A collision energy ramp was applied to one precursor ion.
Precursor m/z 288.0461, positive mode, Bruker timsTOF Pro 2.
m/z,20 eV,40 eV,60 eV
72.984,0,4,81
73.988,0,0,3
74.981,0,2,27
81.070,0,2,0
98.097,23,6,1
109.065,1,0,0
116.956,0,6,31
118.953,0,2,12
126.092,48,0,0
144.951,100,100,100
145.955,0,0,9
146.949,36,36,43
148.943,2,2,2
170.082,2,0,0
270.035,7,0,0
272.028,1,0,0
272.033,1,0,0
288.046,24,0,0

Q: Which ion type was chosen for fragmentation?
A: [M+H]+
Q: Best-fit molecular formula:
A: C12H14ClNO3S
Q: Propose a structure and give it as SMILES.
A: CC1CCC(C(=O)O)CN1C(=O)c1ccc(Cl)s1
Q: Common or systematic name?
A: 1-(5-chlorothiophene-2-carbonyl)-6-methylpiperidine-3-carboxylic acid
